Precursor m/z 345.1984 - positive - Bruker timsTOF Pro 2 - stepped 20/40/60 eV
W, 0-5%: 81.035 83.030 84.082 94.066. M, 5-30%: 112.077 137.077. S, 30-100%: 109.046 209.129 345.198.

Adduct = [M+H]+
Precursor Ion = C20H26FN2O2+
Fragments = 209.129 C11H17N2O2+, 137.077 C9H10F+, 112.077 C6H10NO+, 109.046 C7H6F+, 84.082 C5H10N+
Diagnostic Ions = 109.046 = fluorobenzyl, 84.082 = tetrahydropyridinium (piperidine type)
Formula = C20H25FN2O2
Smiles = CCC(c1ccc(F)cc1)N1CCC(C(=O)NCc2ccco2)CC1
